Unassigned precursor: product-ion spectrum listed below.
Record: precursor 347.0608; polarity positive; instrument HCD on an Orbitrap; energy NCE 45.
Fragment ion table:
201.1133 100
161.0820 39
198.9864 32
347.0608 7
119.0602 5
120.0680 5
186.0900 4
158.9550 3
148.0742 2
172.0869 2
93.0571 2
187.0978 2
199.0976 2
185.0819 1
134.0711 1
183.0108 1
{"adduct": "[M+H]+", "formula": "C14H15BrN6", "smiles": "Cn1c(N2CC(Cn3cc(Br)cn3)C2)nc2cccnc21"}
